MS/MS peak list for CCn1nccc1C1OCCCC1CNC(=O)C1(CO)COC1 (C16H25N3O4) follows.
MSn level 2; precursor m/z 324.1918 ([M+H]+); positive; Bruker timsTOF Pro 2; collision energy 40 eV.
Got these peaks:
[97.065, 11%] C6H9O+
[109.076, 20%] C6H9N2+
[135.092, 12%] C8H11N2+
[147.092, 12%] C9H11N2+
[149.108, 17%] C9H13N2+
[163.124, 8%] C10H15N2+
[181.134, 100%] C10H17N2O+
[193.134, 57%] C11H17N2O+
